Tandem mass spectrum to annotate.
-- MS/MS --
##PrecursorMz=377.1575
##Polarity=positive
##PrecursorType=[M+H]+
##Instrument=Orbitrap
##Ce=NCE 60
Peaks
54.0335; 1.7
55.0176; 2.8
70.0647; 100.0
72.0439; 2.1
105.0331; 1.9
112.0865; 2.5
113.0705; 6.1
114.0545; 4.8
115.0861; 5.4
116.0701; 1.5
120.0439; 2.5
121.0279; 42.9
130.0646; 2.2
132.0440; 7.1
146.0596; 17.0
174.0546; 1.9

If [M+H]+ is correct, the neutral compound is 377.1575 - 1.0073 = 376.1502 Da.
Note: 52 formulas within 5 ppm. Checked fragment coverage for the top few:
C15H26FN4O2PS +1.1 ppm, 100%
C13H21FN6O6 -1.2 ppm, 99%
C16H20N6O5 +1.9 ppm, 100%
C14H22F2N6O2S +2.5 ppm, 100%
Fragment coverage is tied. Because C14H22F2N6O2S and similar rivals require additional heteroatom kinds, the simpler C16H20N6O5 is chosen (+1.9 ppm; RDBE 10).
Identify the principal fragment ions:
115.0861 C5H11N2O+, loss of C11H10N4O4
114.0545 C5H8NO2+, loss of C11H13N5O3
113.0705 C5H9N2O+, loss of C11H12N4O4
70.0647 C4H8N+, loss of C12H13N5O5
Taken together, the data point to NC(=O)NCCCC(NC(=O)CCn1nnc2ccccc2c1=O)C(=O)O (C16H20N6O5).
